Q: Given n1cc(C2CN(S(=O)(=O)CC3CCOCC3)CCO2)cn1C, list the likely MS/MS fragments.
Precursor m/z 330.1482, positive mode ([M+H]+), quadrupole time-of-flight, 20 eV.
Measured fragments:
# strong
163.043 167.106 330.149
# medium
83.061
# weak
99.081 166.096
